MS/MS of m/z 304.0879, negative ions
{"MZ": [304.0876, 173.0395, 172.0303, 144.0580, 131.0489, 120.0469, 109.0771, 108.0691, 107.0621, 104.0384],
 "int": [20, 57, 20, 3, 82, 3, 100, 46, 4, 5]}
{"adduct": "[M-H]-", "candidate_formulas": "C8H18F3N5S2 (-1.3 ppm), C13H15N5O2S (+1.7 ppm), C12H20ClN3O2S (-4.3 ppm), C10H14ClF2N7 (-5.1 ppm), C15H16ClN3O2 (+6.8 ppm); 48 CHNOPSFCl formulas within 10 ppm", "formula": "C13H15N5O2S", "smiles": "Cc1nn(C)c(C)c1S(=O)(=O)Nc1cccc2[nH]ncc12", "instrument": "Bruker timsTOF Pro 2", "collision_energy": "40 eV", "ccs": "168.9"}
